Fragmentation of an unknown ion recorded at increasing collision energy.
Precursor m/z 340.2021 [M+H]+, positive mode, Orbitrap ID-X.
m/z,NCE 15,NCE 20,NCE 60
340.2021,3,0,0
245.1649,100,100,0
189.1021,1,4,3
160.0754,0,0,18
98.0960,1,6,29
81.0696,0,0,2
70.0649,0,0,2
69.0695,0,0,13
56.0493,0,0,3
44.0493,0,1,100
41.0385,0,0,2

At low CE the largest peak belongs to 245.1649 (C15H21N2O+); by high CE, 44.0493 (C2H6N+) is largest.
Q: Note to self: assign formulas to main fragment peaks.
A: 245.1649 C15H21N2O+; 160.0754 C10H10NO+; 98.0960 C6H12N+; 69.0695 C5H9+; 44.0493 C2H6N+
Q: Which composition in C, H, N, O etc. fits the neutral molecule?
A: C20H25N3O2
Q: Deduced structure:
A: Cc1cc(C)cc(NC(=O)N2CCCC(COc3ccncc3)C2)c1
